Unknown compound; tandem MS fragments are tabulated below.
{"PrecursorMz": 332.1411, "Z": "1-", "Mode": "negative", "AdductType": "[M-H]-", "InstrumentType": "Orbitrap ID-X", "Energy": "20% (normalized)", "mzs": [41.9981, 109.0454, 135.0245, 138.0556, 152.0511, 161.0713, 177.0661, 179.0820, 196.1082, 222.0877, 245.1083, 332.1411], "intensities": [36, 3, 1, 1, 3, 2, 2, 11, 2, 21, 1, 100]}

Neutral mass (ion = [M-H]-): 332.1411 + 1.0073 = 333.1484 Da.
Candidates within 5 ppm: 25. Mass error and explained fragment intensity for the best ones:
C12H21ClFN7O +1.1 ppm, 99%
C17H20FN3O3 -1.5 ppm, 100%
C11H21FN7O2P +1.6 ppm, 100%
C12H23N5O4S +3.9 ppm, 95%
C14H21F2N3O4 -4.9 ppm, 99%
Candidate C17H20FN3O3 preferred (-1.5 ppm, RDBE 9); candidates such as C11H21FN7O2P achieve the same coverage only with more heteroatom kinds.
Observed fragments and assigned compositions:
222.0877 C10H12N3O3-, loss of C7H7F
179.0820 C9H11N2O2-, loss of C8H8FNO
109.0454 C7H6F-, loss of C10H13N3O3
41.9981 CNO-, loss of C16H19FN2O2; cyanate
Confirmed: Cc1noc(C2CC(O)C(CNC(=O)Cc3ccc(F)cc3)C2)n1 (C17H20FN3O3).
